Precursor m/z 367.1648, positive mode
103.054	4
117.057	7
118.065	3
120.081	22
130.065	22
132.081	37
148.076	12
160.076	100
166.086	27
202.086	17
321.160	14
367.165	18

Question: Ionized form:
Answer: [M+H]+
Question: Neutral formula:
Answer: C21H22N2O4
Question: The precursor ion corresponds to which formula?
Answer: C21H23N2O4+
Question: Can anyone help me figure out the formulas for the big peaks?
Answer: 321.160 C20H21N2O2+, 202.086 C12H12NO2+, 166.086 C9H12NO2+, 160.076 C10H10NO+, 148.076 C9H10NO+, 132.081 C9H10N+, 130.065 C9H8N+, 120.081 C8H10N+
Question: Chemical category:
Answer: Amino acids, peptides, and analogues
Question: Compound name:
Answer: EiM08-13459
Question: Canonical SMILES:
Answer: COc1cccc2ccn(CCC(=O)NC(Cc3ccccc3)C(=O)O)c12
Question: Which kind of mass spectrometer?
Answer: Orbitrap ID-X
Question: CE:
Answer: NCE 20/30/60 merged
